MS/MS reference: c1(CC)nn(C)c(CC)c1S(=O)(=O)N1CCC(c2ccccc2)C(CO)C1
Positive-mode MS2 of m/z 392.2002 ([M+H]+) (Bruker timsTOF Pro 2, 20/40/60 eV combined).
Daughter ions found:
Peak: 70.066 / 4; Peak: 109.077 / 10; Peak: 137.108 / 17; Peak: 139.124 / 33; Peak: 155.065 / 5; Peak: 174.129 / 9; Peak: 201.070 / 100; Peak: 219.081 / 4; Peak: 236.075 / 9; Peak: 244.112 / 8; Peak: 374.191 / 11; Peak: 392.201 / 95
